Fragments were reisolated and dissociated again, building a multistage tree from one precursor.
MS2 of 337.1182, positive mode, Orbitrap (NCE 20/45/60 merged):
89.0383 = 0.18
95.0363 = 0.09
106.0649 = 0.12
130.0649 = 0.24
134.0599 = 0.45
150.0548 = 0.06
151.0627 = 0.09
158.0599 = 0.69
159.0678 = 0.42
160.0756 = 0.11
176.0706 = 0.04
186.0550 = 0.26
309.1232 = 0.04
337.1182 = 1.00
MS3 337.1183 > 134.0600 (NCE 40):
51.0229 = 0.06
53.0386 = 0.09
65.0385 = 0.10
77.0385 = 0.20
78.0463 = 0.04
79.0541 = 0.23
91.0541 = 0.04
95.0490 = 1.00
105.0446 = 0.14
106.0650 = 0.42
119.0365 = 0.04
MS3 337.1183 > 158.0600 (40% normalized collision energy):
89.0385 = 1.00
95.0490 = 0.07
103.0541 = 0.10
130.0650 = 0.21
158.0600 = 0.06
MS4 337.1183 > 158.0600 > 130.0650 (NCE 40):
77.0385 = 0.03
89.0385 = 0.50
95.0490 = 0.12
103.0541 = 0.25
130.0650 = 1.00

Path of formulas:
C19H17N2O4+ -(C11H9NO3)-> C8H8NO+
C19H17N2O4+ -(C9H9NO3)-> C10H8NO+ -(CO)-> C9H8N+
Note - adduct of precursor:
[M+H]+
Formula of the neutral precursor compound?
C19H16N2O4
2D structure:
Cn1c(=O)cc(C(=O)Nc2ccc3c(c2)OCCO3)c2ccccc21
State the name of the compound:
CeMMEC13
